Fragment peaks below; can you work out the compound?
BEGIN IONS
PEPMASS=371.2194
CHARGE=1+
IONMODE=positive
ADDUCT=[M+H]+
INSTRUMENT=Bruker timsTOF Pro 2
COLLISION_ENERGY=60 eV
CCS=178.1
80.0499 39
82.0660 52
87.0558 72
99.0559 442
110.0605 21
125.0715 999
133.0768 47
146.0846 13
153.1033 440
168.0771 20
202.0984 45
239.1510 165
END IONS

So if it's [M+H]+, the molecule itself is 371.2194 - 1.0073 = 370.2121 Da.
formula_candidates=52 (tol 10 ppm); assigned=C19H26N6O2; error=+1.1 ppm; rdbe=10
Diagnostic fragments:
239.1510 C11H19N4O2+, loss of C8H8N2
202.0984 C11H12N3O+, loss of C8H15N3O
153.1033 C8H13N2O+, loss of C11H14N4O
133.0768 C8H9N2+, loss of C11H18N4O2
125.0715 C6H9N2O+, loss of C13H18N4O
99.0559 C4H7N2O+, loss of C15H20N4O
87.0558 C3H7N2O+, loss of C16H20N4O
82.0660 C5H8N+, loss of C14H19N5O2
80.0499 C5H6N+, loss of C14H21N5O2
Answer: C19H26N6O2, N(CCn1c(C)nc2ccccc21)C(=O)N1CCC(N2CCNC2=O)CC1
